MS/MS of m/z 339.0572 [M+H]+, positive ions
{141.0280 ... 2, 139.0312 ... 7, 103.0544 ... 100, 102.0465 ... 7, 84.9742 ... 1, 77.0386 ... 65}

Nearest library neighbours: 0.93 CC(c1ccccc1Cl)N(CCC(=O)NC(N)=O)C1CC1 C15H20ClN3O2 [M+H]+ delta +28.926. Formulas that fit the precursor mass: C10H18ClF2O6P (+0.5 ppm), C15H15ClN2O3S (+2.2 ppm), C11H13F3N4OS2 (+4.8 ppm), C8H18Cl2FN4O3P (+6.4 ppm), C11H16F5O2PS (-8.7 ppm); 126 CHNOPSFCl formulas within 10 ppm. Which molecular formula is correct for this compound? C15H15ClN2O3S. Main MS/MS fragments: 139.0312 C8H8Cl+; 103.0544 C8H7+; 102.0465 C8H6+; 77.0386 C6H5+. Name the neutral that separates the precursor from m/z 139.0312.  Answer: C7H8N2O3S. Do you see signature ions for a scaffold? 77.0386 = phenyl. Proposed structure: COC(=O)c1c(SCCc2ccccc2Cl)nc(=O)[nH]c1C. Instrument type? Bruker timsTOF Pro 2. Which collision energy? 60 eV. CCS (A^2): 169.3.
